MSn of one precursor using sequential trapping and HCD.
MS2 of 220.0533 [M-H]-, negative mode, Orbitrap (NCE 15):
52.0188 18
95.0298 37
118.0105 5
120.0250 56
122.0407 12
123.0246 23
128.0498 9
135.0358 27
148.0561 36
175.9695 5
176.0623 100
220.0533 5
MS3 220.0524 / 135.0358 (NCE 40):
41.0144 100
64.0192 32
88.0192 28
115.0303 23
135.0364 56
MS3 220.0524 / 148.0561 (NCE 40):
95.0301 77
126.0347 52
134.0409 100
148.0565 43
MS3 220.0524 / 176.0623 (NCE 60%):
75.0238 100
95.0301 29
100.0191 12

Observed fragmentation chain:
C10H7FN3O2-, minus CO2 gives C9H7FN3-
Q: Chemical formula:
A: C10H8FN3O2
Q: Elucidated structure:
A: O=C(O)c1cn(Cc2cccc(F)c2)nn1
